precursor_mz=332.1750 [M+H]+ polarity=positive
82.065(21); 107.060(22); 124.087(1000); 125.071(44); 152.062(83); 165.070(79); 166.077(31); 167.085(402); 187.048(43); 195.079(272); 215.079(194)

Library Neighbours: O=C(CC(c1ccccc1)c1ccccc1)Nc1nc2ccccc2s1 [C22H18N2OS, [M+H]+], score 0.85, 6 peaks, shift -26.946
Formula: C21H21N3O
Fragments: 167.085 C13H11+; 166.077 C13H10+; 165.070 C13H9+; 124.087 C6H10N3+
Smiles: Cc1cc(C)nc(NC(=O)CC(c2ccccc2)c2ccccc2)n1
Instrument: Orbitrap ID-X
Collision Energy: 60% (normalized)
